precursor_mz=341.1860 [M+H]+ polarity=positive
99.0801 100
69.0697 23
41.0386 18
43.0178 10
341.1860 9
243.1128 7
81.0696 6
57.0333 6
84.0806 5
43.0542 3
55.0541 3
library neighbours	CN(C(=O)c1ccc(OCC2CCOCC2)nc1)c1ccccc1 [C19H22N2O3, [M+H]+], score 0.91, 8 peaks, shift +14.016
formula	C20H24N2O3
fragments	243.1128 C14H15N2O2+; 99.0801 C6H11O+; 69.0697 C5H9+; 43.0178 C2H3O+; 41.0386 C3H5+
groups	amide, benzene ring, pyridine
smiles	CCN(C(=O)c1ccnc(OCC2CCOCC2)c1)c1ccccc1
instrument	Orbitrap ID-X, MSn scans merged into one pseudo-MS2
collision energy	stepped or merged NCE 15/20/40/60
